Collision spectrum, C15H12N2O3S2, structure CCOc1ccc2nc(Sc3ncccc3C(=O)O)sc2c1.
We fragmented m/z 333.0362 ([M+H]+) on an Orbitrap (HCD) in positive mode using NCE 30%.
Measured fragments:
mz,intensity,formula
138.001,383,C6H4NOS+
153.996,22,C6H4NO2S+
172.006,27,
179.040,32,C9H9NOS+
180.048,55,C9H10NOS+
196.043,44,
260.007,24,C12H8N2OS2+
261.015,134,C12H9N2OS2+
286.994,234,C13H7N2O2S2+
289.046,328,C14H13N2OS2+
315.025,999,C15H11N2O2S2+
333.036,386,C15H13N2O3S2+
